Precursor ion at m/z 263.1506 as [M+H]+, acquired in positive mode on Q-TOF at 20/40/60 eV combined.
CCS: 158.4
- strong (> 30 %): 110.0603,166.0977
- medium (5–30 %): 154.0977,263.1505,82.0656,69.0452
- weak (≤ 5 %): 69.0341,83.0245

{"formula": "C13H18N4O2", "name": "5-{1-[(4,5-dimethyl-1,3-oxazol-2-yl)methyl]pyrrolidin-3-yl}-3-methyl-1,2,4-oxadiazole", "smiles": "Cc1noc(C2CCN(Cc3nc(C)c(C)o3)C2)n1"}
